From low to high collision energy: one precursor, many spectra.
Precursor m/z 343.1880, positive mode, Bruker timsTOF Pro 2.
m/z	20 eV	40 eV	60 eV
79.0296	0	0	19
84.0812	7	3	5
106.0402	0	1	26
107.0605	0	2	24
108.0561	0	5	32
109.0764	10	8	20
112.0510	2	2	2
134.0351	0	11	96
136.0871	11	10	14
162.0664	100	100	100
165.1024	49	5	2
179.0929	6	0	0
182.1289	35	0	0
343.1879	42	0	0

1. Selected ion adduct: [M+H]+
2. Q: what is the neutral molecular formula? C17H22N6O2
3. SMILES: C(C)c1nc(C2(NC(=O)Nc3cnc(C4CC4)nc3)CCCC2)no1
